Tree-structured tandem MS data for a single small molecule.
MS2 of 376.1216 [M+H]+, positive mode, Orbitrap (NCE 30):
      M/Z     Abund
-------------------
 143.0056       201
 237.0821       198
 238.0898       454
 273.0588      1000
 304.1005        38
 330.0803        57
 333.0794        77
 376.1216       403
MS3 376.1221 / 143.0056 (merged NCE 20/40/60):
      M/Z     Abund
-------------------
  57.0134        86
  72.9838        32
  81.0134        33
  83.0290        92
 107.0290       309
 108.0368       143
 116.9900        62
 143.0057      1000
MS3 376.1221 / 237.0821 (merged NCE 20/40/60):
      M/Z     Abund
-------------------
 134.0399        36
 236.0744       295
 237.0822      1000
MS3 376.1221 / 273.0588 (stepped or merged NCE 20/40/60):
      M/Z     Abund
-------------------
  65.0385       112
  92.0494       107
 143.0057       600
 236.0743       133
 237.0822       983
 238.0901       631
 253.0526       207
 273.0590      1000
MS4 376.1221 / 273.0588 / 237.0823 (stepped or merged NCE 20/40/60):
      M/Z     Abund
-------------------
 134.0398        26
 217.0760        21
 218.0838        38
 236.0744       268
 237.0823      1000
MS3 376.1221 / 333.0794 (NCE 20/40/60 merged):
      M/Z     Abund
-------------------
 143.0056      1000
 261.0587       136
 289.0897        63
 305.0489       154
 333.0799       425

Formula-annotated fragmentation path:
C19H20ClFN3O2+, minus C12H15N3O2 gives C7H5ClF+
C19H20ClFN3O2+, minus C4H10ClNO2 gives C15H10FN2+
C19H20ClFN3O2+, minus C4H9NO2 gives C15H11ClFN2+, minus ClH gives C15H10FN2+
C19H20ClFN3O2+, minus C2H5N gives C17H15ClFN2O2+
Question: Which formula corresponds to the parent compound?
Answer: C19H19ClFN3O2
Question: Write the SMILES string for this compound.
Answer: c1(CN(C)C(=O)OCC)nc2ccccc2n1Cc1c(F)cccc1Cl
